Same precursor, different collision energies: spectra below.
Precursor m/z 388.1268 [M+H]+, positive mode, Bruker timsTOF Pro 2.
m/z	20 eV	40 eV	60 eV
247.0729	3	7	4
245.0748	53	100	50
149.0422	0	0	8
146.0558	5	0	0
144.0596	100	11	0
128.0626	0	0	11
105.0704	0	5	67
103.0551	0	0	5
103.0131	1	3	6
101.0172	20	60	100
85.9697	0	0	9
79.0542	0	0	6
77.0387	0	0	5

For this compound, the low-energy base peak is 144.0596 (C5H10N3S+) and the high-energy base peak is 101.0172 (C3H5N2S+).
fragments	245.0748 C13H13N2OS+; 144.0596 C5H10N3S+; 105.0704 C8H9+; 101.0172 C3H5N2S+
formula	C18H21N5OS2
smiles	Cc1cccc(Cc2sc(NC(=O)N(C)Cc3nnc(C)s3)nc2C)c1
